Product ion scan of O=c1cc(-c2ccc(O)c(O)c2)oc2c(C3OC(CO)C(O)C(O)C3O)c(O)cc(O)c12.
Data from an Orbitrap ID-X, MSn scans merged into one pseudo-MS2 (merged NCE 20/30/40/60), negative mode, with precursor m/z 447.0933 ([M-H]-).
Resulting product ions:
133.0295 53 C8H5O2-
284.0311 17 C15H8O6-
297.0386 19 C16H9O6-
298.0465 14 C16H10O6-
299.0543 32 C16H11O6-
327.0490 100 C17H11O7-
357.0591 38 C18H13O8-
447.0912 28 C21H19O11-
